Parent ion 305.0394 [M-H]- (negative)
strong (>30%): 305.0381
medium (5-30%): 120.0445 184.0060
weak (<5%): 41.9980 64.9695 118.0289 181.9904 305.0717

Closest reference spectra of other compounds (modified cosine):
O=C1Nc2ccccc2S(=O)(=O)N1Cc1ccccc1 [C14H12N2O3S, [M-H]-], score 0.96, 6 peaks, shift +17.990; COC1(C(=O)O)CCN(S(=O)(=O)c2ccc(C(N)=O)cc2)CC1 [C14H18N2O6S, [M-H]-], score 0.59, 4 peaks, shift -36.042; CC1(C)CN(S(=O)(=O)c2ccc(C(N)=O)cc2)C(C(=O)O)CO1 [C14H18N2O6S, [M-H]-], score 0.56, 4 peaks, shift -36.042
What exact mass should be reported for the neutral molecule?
306.0474
Possible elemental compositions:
C11H16Cl2N4S (-1.9 ppm), C14H11FN2O3S (-2.5 ppm), C8H11ClN6O5 (-4.1 ppm); 40 CHNOPSFCl formulas within 5 ppm
Formula:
C14H11FN2O3S
How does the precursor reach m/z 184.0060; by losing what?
C7H4FN
Elucidated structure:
O=C1Nc2ccccc2S(=O)(=O)N1Cc1ccc(F)cc1
MS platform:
Orbitrap ID-X
Collision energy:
20% (normalized)
